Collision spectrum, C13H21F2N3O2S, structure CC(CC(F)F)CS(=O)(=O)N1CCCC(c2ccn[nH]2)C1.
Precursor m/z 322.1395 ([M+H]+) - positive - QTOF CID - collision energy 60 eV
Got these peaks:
119.0615 = 999, 81.0461 = 696, 120.0683 = 565 C7H8N2+, 150.1035 = 371, 107.0615 = 238, 95.0614 = 208, 123.0923 = 201, 133.0767 = 199, 146.0721 = 178, 92.0505 = 153, 108.0688 = 149, 80.0507 = 133, 121.0765 = 128 C7H9N2+, 83.0617 = 126 C4H7N2+, 131.0613 = 117, 93.0585 = 116, 135.0926 = 105, 105.0459 = 71, 122.0725 = 58
